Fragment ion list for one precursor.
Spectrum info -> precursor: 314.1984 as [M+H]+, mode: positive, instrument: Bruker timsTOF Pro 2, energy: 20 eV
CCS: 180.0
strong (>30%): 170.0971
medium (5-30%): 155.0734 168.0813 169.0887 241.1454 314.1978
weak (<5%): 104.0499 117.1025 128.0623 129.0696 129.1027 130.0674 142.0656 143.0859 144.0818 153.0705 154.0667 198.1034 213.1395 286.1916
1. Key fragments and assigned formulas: 241.1454 C14H17N4+, 117.1025 C5H13N2O+
2. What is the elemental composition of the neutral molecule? C17H23N5O
3. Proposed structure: CNC(=O)CC(C)NCc1nnn(-c2ccccc2)c1C1CC1
